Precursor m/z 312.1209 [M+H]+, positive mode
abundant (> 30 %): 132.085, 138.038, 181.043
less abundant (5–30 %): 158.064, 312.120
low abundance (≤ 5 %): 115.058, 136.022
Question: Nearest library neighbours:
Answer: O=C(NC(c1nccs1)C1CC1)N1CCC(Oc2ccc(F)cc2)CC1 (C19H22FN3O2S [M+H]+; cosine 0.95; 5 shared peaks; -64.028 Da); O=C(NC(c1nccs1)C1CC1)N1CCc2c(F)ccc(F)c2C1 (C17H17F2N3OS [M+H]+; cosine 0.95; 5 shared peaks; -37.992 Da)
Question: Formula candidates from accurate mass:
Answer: C13H17F4NO3 (-2.7 ppm), C14H21N3OS2 (+3.3 ppm), C18H17NO4 (-6.9 ppm), C11H17N7O2S (-9.1 ppm), C12H23Cl2N3O2 (-10.0 ppm); 44 CHNOPSFCl formulas within 10 ppm
Question: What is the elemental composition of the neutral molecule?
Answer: C14H21N3OS2
Question: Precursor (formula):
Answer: C14H22N3OS2+
Question: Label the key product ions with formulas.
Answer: 181.043 C8H9N2OS+; 138.038 C7H8NS+; 132.085 C6H14NS+
Question: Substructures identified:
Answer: urea, thioether, thiazole
Question: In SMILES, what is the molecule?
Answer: CC1SCCN(C(=O)NC(c2nccs2)C2CC2)C1C
Question: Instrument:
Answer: Bruker timsTOF Pro 2
Question: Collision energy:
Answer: 20 eV
Question: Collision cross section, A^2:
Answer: 173.2
